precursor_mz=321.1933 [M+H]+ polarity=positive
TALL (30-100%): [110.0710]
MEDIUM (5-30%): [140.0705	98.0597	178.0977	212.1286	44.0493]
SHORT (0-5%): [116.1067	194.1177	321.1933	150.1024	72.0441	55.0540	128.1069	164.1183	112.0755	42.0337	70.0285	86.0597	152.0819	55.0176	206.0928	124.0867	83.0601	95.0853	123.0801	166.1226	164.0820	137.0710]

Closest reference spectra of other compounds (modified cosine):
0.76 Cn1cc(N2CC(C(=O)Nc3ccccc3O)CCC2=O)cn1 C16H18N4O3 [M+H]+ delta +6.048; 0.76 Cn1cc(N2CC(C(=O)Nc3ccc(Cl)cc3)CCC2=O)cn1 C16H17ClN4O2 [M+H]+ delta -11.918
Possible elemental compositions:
C15H29ClN2O3 (-2.0 ppm), C16H24N4O3 (+3.7 ppm), C14H26F2N4S (+4.4 ppm), C16H24F4N2 (-4.8 ppm); 8 CHNOPSFCl formulas within 5 ppm
Elemental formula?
C16H24N4O3
Which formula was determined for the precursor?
C16H25N4O3+
Main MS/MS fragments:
212.1286 C11H18NO3+; 178.0977 C9H12N3O+; 140.0705 C7H10NO2+; 110.0710 C5H8N3+; 98.0597 C5H8NO+
Which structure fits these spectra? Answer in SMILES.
Cn1cc(N2CC(C(=O)N3CCOCC3(C)C)CCC2=O)cn1
MS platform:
Orbitrap ID-X
Energy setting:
45% (normalized)
